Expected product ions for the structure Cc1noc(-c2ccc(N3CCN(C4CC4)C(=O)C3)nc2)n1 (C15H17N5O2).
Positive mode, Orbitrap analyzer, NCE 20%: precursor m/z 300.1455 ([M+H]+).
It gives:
203.0929	100	C10H11N4O+
272.1510	55	C14H18N5O+
300.1460	19	C15H18N5O2+
84.0808	9	C5H10N+
96.0808	7	C6H10N+
229.1086	5	C12H13N4O+
217.0723	3	C10H9N4O2+
